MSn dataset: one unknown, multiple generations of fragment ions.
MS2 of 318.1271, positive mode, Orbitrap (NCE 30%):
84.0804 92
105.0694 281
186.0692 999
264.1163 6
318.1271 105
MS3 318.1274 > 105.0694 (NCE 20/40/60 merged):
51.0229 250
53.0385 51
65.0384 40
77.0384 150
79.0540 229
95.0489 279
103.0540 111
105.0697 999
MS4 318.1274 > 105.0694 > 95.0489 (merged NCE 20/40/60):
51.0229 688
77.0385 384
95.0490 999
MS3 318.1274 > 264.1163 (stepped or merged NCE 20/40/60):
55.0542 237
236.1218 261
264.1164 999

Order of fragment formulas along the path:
C16H20N3O2S+ -(C8H11N3O2S)-> C8H9+
C16H20N3O2S+ -(C3H2O)-> C13H18N3OS+
adduct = [M+H]+
formula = C16H19N3O2S
smiles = Cc1cccc(CC(=O)N2CCC(Oc3nncs3)CC2)c1
